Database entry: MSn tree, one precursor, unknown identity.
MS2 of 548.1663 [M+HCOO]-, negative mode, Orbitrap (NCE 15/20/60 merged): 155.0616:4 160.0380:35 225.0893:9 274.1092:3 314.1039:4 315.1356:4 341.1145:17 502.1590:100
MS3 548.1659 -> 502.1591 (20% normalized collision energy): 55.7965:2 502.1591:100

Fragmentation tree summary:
C27H21F3N7O3- -(CH2O2)-> C26H19F3N7O-
1. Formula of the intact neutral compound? C26H20F3N7O
2. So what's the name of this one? NVP-BHG712
3. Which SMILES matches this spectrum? Cc1ccc(C(=O)Nc2cccc(C(F)(F)F)c2)cc1Nc1nc(-c2cccnc2)nc2c1cnn2C
